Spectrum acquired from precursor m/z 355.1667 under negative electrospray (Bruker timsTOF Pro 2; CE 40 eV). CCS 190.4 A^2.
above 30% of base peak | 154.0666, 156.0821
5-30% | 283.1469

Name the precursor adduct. [M-H]-
Enter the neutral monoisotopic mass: 356.1736
Candidate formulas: C20H24N2O4 (+1.0 ppm), C18H26F2N2OS (+1.6 ppm), C11H23F3N8S (+6.0 ppm), C17H25F5O2 (-9.8 ppm); 60 CHNOPSFCl formulas within 10 ppm
Formula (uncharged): C20H24N2O4
Annotate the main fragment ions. 283.1469 C17H19N2O2-, 156.0821 C11H10N-, 154.0666 C11H8N-
Proposed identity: 3-[1-(1-methyl-5-phenyl-1H-pyrrol-2-yl)-N-(oxan-4-yl)formamido]propanoic acid
Structure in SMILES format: Cn1c(C(=O)N(CCC(=O)O)C2CCOCC2)ccc1-c1ccccc1
